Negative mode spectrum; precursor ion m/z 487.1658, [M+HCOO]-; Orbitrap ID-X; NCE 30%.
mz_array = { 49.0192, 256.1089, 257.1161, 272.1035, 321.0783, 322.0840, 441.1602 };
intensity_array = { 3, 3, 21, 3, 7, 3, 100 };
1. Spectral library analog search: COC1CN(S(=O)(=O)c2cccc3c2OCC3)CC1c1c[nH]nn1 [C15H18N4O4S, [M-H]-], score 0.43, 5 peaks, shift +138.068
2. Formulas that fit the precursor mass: C22H26N4O4S (+0.3 ppm), C18H25F2N6O3P (-4.0 ppm), C23H27N2O5P (+4.2 ppm), C28H27O3P (-4.9 ppm); 110 CHNOPSFCl formulas within 5 ppm
3. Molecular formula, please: C22H26N4O4S
4. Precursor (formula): C23H27N4O6S-
5. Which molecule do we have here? N,2-DIMETHYL-N-(4-METHYLPHENYL)-5-[4-(PIPERIDINE-1-CARBONYL)-1H-PYRAZOL-5-YL]FURAN-3-SULFONAMIDE
6. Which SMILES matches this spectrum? Cc1ccc(N(C)S(=O)(=O)c2cc(-c3[nH]ncc3C(=O)N3CCCCC3)oc2C)cc1
